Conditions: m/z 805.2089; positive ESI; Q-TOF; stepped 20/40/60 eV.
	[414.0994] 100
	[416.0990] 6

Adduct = [2M+Na]+
Formula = C19H21NO6S
